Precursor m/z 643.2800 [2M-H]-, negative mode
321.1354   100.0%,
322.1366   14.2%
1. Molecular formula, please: C18H18N4O2
2. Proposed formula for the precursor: C36H35N8O4-
3. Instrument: Bruker timsTOF Pro 2
4. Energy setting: 20 eV
5. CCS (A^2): 239.9
